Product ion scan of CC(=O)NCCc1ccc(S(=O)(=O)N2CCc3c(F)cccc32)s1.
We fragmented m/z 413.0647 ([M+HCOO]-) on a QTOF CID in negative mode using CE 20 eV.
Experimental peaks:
136.0562 (3, C8H7FN-), 166.0342 (15), 172.9743 (35), 200.0195 (36, C8H7FNO2S-), 232.0111 (63, C8H10NO3S2-), 296.0222 (100, C13H11FNO2S2-), 367.0592 (93, C16H16FN2O3S2-), 372.0620 (32), 413.0689 (2)
